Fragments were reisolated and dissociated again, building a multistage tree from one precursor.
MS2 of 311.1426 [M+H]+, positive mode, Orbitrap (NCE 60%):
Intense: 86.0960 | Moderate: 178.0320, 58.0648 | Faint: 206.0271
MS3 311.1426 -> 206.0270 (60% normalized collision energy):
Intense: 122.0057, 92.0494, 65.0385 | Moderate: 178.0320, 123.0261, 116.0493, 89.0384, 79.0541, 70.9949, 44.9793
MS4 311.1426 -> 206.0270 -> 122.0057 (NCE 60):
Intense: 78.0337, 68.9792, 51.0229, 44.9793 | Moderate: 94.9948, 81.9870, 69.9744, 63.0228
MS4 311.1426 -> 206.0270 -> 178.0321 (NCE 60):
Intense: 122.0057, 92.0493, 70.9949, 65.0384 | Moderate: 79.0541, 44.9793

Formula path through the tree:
C15H23N2O3S+ -(C5H15NO)-> C10H8NO2S+ -(C4H4O2)-> C6H4NS+
C15H23N2O3S+ -(C5H15NO)-> C10H8NO2S+ -(CO)-> C9H8NOS+
Formula	C15H22N2O3S
Smiles	CCN(CC)CC(=O)Nc1sc2c(c1C(=O)OC)CCC2
